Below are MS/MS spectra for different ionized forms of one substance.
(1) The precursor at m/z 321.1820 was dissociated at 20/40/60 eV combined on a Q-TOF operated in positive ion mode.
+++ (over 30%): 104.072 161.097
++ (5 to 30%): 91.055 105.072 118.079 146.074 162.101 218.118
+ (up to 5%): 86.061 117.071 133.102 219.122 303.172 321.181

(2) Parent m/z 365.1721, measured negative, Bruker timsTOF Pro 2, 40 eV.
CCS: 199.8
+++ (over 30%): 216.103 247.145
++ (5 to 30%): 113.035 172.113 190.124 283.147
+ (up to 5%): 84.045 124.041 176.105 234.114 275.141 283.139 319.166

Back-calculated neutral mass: 320.1747 from 321.1820 as [M+H]+, 320.1739 from 365.1721 as [M+HCOO]-.
{"formula": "C17H24N2O4", "fragments": "from the [M+H]+ precursor, 218.118 C13H16NO2+, 161.097 C11H13O+, 146.074 C10H10O+, 118.079 C9H10+, 104.072 C4H10NO2+", "name": "4-tert-butyl-N-[2-(3,4-dihydroxypyrrolidin-1-yl)-2-oxoethyl]benzamide", "smiles": "N1(C(=O)CNC(=O)c2ccc(C(C)(C)C)cc2)CC(O)C(O)C1"}
